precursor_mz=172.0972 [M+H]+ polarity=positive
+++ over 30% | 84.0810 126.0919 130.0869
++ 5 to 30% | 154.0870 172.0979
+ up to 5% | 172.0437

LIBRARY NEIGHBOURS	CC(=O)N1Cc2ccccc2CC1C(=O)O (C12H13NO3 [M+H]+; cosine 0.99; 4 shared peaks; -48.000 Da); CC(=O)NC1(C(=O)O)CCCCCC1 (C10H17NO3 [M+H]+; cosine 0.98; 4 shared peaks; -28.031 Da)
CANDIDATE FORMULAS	C8H13NO3 (+2.2 ppm)
FORMULA	C8H13NO3
PRECURSOR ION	C8H14NO3+
CLASS	Organic acids and derivatives > Carboxylic acids and derivatives
GROUPS	carboxylic acid, amide, piperidine
SMILES	CC(=O)N1CCCCC1C(=O)O
INSTRUMENT	Orbitrap ID-X
COLLISION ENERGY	NCE 15%
